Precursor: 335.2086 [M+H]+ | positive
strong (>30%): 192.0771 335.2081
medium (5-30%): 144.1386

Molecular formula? C17H26N4O3. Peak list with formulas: 192.0771 C9H10N3O2+, 144.1386 C8H18NO+. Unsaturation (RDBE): 7. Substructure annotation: amide; urea; pyridine; morpholine. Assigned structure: CC(C)CC1COCCN1C(=O)Nc1ccnc(C(=O)N(C)C)c1. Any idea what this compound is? N-[2-(dimethylcarbamoyl)pyridin-4-yl]-3-(2-methylpropyl)morpholine-4-carboxamide. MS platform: Bruker timsTOF Pro 2. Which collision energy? 20 eV. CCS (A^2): 186.8.
